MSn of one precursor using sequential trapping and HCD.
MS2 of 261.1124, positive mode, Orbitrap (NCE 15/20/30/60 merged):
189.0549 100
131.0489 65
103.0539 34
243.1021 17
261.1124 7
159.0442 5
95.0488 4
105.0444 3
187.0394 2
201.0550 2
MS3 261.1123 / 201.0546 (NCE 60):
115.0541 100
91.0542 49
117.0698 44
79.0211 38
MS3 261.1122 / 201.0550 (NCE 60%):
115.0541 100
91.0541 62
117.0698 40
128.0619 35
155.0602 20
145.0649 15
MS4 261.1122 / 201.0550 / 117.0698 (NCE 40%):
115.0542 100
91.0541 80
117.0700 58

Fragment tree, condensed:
C15H17O4+, minus C3H8O gives C12H9O3+, minus C3O3 gives C9H9+
ADDUCT: [M+H-H2O]+
FORMULA: C15H18O5
NP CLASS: Shikimates and Phenylpropanoids / Coumarins / Simple coumarins
SMILES: C(O)(Cc1c(OC)ccc2ccc(=O)oc12)C(C)(C)O
NAME: Meranzin
